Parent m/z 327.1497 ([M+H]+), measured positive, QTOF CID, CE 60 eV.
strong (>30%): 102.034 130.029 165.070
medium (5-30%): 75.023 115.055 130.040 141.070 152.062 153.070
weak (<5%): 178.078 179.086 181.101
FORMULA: C22H18N2O
RDBE: 15
SMILES: N#Cc1cccc(C(=O)N2CCCC2c2cccc3ccccc23)c1
NAME: 3-[2-(naphthalen-1-yl)pyrrolidine-1-carbonyl]benzonitrile
